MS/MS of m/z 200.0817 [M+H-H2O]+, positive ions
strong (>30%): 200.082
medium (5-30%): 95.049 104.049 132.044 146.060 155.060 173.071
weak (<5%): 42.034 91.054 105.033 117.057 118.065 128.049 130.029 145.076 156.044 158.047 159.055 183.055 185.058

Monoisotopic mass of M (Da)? 217.0851. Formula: C11H11N3O2. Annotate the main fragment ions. 185.058 C10H7N3O+; 183.055 C11H7N2O+; 155.060 C10H7N2+. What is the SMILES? Cn1cc(Nc2ccccc2)c(C(=O)O)n1. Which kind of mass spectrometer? Orbitrap ID-X. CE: NCE 20/45/60 merged.
